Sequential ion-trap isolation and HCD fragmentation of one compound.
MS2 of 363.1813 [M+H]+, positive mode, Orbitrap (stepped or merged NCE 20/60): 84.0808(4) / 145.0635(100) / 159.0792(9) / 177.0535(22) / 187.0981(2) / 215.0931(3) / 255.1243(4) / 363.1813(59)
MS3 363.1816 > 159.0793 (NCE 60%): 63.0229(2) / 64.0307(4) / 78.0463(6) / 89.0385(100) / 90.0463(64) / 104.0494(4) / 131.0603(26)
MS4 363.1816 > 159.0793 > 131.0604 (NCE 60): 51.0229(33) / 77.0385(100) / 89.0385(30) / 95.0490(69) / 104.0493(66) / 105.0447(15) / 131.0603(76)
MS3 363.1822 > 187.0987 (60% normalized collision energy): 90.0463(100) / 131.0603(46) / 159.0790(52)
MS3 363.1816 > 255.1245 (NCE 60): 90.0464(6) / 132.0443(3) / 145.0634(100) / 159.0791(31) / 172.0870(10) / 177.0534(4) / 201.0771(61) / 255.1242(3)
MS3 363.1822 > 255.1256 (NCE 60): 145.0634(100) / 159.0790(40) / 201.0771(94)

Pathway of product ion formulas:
C21H23N4O2+ -(C11H12O2)-> C10H11N4+
C21H23N4O2+ -(C7H8O)-> C14H15N4O+
formula	C21H22N4O2
smiles	c1nncn1-c1ccc(C(=O)N2CCC(C(O)c3ccccc3)CC2)cc1
